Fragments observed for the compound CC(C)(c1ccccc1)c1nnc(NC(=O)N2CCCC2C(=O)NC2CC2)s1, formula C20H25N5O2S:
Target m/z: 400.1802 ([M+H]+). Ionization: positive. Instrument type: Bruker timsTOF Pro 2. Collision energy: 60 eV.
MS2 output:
70.065[100] C4H8N+, 91.055[57], 119.086[70] C9H11+, 127.992[23] C3H2N3OS+, 155.119[5] C8H15N2O+, 168.024[3] C6H6N3OS+, 246.071[11] C12H12N3OS+
